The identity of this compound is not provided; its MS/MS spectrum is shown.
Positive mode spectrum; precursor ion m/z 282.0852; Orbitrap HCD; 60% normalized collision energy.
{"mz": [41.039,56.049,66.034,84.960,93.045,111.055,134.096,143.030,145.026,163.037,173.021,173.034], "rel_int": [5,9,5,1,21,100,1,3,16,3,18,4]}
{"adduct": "[M+H]+", "formula": "C13H10F3N3O", "name": "TFAP", "smiles": "Nc1ccc(NC(=O)c2ccc(C(F)(F)F)cc2)nc1"}
